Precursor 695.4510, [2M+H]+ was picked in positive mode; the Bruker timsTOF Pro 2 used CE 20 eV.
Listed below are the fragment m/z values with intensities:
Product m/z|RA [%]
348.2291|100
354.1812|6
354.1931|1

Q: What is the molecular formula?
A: C19H29N3O3
Q: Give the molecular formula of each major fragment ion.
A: 348.2291 C19H30N3O3+
